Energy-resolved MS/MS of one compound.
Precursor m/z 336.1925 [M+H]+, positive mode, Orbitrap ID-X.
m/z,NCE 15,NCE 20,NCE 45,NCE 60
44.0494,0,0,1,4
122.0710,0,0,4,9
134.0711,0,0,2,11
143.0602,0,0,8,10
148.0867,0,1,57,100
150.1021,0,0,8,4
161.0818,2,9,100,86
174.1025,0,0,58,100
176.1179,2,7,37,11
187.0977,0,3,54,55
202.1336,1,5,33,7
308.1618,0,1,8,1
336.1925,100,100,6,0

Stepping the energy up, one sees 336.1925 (C18H22N7+) lose its lead to 148.0867 (C8H10N3+).
{"fragments": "202.1336 C12H16N3+; 187.0977 C10H11N4+; 176.1179 C10H14N3+; 174.1025 C10H12N3+; 161.0818 C8H9N4+; 148.0867 C8H10N3+; 143.0602 C9H7N2+; 134.0711 C7H8N3+", "formula": "C18H21N7", "smiles": "c1(C2CCC2)cc(N2CCN(c3ncnc4cc[nH]c34)CC2)ncn1"}
